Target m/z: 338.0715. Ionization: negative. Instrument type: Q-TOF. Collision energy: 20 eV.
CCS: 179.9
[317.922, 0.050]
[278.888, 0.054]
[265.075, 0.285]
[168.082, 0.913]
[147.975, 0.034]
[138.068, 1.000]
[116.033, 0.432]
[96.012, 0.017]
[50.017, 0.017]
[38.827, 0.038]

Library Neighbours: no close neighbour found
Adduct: [M-H]-
Formula: C15H15ClFN3O3
Precursor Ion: C15H14ClFN3O3-
Fragments: 138.068 C6H8N3O-
Smiles: O=C(Cc1ccc(F)cc1Cl)NC1COCC1Oc1cn[nH]c1
